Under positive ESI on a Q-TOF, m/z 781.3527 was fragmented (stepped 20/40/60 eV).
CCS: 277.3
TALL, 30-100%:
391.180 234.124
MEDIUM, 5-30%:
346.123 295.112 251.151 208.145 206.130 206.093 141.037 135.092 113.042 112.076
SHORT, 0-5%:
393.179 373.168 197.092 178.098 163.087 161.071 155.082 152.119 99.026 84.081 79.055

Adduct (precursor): [2M+H]+. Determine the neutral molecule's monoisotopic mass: 390.1726. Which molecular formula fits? C19H26N4O3S. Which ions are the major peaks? 234.124 C12H16N3O2+; 208.145 C11H18N3O+; 141.037 C7H9OS+. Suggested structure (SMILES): C1C(=O)N(CC)C(c2cnn(C)c2C)C1C(=O)NC(CO)c1sccc1C.
